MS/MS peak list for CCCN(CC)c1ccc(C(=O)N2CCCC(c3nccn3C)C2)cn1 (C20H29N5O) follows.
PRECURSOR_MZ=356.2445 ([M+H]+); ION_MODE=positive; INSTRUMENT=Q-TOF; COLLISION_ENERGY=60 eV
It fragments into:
Tall:
191.119, 149.072
Medium:
163.087, 134.085, 121.077, 121.040, 94.066, 93.045, 86.097
Short:
148.100, 136.112, 78.035
Ion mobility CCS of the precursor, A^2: 195.2
